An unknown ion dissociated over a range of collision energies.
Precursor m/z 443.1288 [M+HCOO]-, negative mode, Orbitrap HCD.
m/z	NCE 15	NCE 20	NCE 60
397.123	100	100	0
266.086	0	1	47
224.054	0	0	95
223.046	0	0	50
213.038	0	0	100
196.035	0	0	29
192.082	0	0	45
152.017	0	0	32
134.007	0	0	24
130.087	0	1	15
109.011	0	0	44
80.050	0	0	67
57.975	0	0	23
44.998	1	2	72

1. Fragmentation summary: 397.123 C21H21N2O4S-, 224.054 C14H10NS-, 223.046 C14H9NS-, 192.082 C14H10N-, 152.017 C7H6NOS-, 134.007 C7H4NS-, 130.087 C6H12NO2-, 80.050 C5H6N-
2. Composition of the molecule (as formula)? C21H22N2O4S
3. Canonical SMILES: O=C(C(c1ccccc1)n1sc2ccccc2c1=O)N1CC(CO)C(CO)C1
